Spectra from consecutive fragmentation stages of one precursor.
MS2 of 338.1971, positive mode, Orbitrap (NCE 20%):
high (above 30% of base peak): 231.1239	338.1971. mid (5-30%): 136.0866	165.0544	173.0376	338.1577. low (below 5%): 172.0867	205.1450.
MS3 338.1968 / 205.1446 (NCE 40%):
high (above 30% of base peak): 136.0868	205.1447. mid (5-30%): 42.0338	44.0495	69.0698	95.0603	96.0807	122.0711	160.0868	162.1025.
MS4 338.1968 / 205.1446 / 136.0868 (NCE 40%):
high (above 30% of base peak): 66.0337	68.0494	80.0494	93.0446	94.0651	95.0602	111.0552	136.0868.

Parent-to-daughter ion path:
C19H24N5O+, minus C8H7NO gives C11H17N4+, minus C4H7N gives C7H10N3+
1. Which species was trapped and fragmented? [M+H]+
2. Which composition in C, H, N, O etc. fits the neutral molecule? C19H23N5O
3. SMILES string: Cc1ccnc(N2CC3CN(C(=O)Nc4ccccc4C)CC3C2)n1
